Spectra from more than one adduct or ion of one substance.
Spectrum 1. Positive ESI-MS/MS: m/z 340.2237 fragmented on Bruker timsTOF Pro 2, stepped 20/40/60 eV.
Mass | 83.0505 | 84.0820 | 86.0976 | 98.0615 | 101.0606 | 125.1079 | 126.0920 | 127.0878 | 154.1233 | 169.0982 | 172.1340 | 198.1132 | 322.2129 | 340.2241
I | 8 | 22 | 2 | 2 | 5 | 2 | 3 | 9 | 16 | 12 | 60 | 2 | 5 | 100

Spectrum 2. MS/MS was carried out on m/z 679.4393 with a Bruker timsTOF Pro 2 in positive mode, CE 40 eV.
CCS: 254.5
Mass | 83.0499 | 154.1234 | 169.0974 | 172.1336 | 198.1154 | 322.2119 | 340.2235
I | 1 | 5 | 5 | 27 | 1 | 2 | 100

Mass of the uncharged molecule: 339.2164 from 340.2237 as [M+H]+, 339.2160 from 679.4393 as [2M+H]+.
Q: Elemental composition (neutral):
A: C17H29N3O4
Q: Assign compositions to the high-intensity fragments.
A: from the [M+H]+ precursor, 172.1340 C9H18NO2+; 169.0982 C8H13N2O2+; 154.1233 C9H16NO+; 127.0878 C6H11N2O+; 84.0820 C5H10N+
Q: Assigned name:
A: N-(1-acetylpiperidin-4-yl)-7,7-dimethyl-2,6-dioxa-9-azaspiro[4.5]decane-9-carboxamide
Q: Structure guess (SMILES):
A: CC(=O)N1CCC(NC(=O)N2CC(C)(C)OC3(CCOC3)C2)CC1
